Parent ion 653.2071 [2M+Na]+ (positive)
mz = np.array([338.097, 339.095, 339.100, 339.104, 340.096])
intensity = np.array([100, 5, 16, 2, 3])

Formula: C15H16F3NO3
Instrument: Bruker timsTOF Pro 2
Collision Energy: 40 eV
Ccs: 235.2
